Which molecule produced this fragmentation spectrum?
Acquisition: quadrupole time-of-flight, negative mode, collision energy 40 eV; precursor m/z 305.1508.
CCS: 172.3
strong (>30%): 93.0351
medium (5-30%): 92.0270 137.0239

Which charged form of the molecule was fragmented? [M-H]-. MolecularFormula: C16H22N2O4. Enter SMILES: CN1CCCCC1C(=O)NCCOc1ccc(C(=O)O)cc1.
